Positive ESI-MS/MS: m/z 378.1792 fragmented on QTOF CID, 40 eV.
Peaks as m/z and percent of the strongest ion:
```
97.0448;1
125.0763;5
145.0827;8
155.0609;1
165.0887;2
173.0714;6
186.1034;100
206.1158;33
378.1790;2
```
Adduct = [M+H]+
Formula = C20H22F3N3O
Groups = amide; benzene ring; trifluoromethyl
Smiles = CN(C(=O)CC1CCC(C(F)(F)F)CC1)c1ccc(-c2ccccc2)nn1
